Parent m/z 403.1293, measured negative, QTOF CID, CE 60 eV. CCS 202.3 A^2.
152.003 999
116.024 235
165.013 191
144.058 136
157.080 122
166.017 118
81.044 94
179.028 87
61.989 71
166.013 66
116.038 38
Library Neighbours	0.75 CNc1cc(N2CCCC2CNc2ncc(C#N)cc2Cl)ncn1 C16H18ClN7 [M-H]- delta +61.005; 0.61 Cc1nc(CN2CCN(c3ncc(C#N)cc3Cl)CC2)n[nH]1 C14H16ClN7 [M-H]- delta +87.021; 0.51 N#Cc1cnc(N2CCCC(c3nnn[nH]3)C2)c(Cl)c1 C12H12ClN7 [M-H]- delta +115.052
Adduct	[M+HCOO]-
Neutral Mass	358.1309
Candidate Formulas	C17H19ClN6O (+0.6 ppm), C12H24FN2O7P (+1.6 ppm), C17H18N4O5 (+9.4 ppm); 93 CHNOPSFCl formulas within 10 ppm
Formula	C17H19ClN6O
Fragments	166.017 C7H5ClN3-, 152.003 C6H3ClN3-, 116.024 C6H2N3-
Groups	amide, nitrile, pyridine, piperidine, pyrazole, aryl chloride
Smiles	Cn1cc(C(=O)NCC2CCN(c3ncc(C#N)cc3Cl)CC2)cn1
